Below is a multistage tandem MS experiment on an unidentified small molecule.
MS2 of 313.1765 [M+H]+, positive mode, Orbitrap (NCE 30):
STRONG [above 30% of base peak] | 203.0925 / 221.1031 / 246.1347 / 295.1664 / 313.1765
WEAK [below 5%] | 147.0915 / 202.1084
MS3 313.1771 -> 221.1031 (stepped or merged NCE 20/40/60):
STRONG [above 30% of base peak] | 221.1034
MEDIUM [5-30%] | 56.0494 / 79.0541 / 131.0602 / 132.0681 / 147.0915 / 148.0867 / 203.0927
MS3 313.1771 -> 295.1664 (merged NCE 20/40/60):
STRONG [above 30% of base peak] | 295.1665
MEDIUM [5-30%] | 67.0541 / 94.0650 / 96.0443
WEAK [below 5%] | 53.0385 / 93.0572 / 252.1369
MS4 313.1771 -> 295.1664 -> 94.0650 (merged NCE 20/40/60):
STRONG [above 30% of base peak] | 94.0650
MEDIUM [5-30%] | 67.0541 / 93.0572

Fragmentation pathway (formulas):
C16H21N6O+ -(H2O)-> C16H19N6+ -(C10H11N5)-> C6H8N+
Assigned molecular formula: C16H20N6O. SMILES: Cc1nn(C)c(C)c1-c1cc(C(=O)NCCn2cccc2)[nH]n1.
